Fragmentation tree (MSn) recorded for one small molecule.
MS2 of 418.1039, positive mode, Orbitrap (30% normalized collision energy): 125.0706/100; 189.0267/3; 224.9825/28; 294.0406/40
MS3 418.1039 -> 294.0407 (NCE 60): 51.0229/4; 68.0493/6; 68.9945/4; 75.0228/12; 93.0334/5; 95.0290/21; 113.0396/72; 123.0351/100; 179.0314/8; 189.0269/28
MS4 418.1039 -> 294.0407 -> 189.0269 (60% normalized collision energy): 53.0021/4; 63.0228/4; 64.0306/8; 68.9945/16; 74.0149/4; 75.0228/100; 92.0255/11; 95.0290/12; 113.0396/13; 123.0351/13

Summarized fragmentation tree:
C17H19F3N3O4S+ -(C6H8N2O)-> C11H11F3NO3S+
{"adduct": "[M+H]+", "formula": "C17H18F3N3O4S", "smiles": "Cc1cc(C)nc(OC2CCN(S(=O)(=O)c3ccc(OC(F)(F)F)cc3)C2)n1"}
